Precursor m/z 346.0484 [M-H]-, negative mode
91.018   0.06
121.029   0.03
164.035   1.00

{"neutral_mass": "347.0561", "formula": "C17H14ClNO5", "smiles": "O=C(O)CC(NC(=O)c1ccc2c(c1)OCO2)c1cccc(Cl)c1", "name": "3-[(1,3-dioxaindan-5-yl)formamido]-3-(3-chlorophenyl)propanoic acid", "instrument": "Bruker timsTOF Pro 2", "collision_energy": "40 eV", "ccs": "197.1"}
